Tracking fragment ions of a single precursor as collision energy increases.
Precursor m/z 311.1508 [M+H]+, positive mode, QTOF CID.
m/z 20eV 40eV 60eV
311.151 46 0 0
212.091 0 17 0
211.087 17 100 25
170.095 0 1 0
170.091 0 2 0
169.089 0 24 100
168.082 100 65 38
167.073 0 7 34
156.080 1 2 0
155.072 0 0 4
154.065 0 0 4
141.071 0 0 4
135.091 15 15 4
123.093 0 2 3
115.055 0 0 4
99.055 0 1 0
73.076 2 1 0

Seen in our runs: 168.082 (C12H10N+) tops the low-energy scan, 169.089 (C12H11N+) tops the high-energy scan.
Question: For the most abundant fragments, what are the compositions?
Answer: 211.087 C13H11N2O+, 169.089 C12H11N+, 168.082 C12H10N+, 167.073 C12H9N+, 135.091 C8H11N2+
Question: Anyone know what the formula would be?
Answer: C17H18N4O2
Question: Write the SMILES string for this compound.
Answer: c1ccncc1-c1ccc(CNC(=O)N2CCNC(=O)C2)cc1
